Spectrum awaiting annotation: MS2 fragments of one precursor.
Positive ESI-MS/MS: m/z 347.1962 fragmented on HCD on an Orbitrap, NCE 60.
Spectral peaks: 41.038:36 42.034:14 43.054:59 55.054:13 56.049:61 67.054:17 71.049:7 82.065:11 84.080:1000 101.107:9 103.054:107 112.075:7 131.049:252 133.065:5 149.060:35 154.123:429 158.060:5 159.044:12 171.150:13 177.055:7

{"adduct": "[M+H]+", "formula": "C19H26N2O4", "rdbe": "8", "smiles": "CC(C)C(=O)NC1CCCN(C(=O)CCc2ccccc2C(=O)O)C1"}
